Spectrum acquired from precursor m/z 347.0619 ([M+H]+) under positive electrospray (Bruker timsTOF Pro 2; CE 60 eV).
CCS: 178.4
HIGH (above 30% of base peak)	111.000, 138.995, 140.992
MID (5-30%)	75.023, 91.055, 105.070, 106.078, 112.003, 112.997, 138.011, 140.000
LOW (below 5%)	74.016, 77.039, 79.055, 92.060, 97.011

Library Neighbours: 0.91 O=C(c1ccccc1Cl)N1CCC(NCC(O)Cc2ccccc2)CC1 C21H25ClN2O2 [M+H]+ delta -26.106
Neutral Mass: 346.0543
Formula: C17H15ClN2O2S
Fragments: 111.000 C6H4Cl+; 106.078 C8H10+; 105.070 C8H9+; 91.055 C7H7+; 79.055 C6H7+; 77.039 C6H5+; 75.023 C6H3+; 74.016 C6H2+
Smiles: Cc1ccc(S(=O)Cc2noc(-c3ccc(Cl)cc3)n2)cc1C
